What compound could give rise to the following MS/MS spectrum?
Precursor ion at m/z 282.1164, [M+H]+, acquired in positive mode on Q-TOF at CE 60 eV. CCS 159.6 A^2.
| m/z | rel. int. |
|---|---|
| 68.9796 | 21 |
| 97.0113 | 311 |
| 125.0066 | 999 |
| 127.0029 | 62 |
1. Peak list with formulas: 125.0066 C6H5OS+, 97.0113 C5H5S+
2. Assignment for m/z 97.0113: C5H5S+
3. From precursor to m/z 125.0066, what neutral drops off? C8H15NO2
4. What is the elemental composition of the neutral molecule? C14H19NO3S
5. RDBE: 6
6. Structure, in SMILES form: COC(=O)C1(NC(=O)c2sccc2C)CCCCC1
